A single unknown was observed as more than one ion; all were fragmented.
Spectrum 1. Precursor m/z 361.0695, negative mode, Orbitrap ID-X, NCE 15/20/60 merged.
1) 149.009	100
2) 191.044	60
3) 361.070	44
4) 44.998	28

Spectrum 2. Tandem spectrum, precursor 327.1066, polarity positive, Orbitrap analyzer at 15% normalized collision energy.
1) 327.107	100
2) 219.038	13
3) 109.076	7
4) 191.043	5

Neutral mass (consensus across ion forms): 326.1001 from 361.0695 as [M+Cl]-, 326.0993 from 327.1066 as [M+H]+
1. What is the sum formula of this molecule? C14H13F3N4O2
2. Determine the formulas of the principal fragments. from the [M+Cl]- precursor, 191.044 C7H6F3N2O-
3. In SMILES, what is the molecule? CC(C(=O)NCc1ccncc1)n1nc(C(F)(F)F)ccc1=O
